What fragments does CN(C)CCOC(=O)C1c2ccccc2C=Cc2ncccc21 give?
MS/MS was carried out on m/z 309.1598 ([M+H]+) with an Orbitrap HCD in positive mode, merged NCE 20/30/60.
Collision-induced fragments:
44.049 / 3; 70.065 / 3; 72.081 / 100; 192.081 / 6; 194.097 / 8;
220.076 / 3; 220.112 / 2; 309.160 / 11
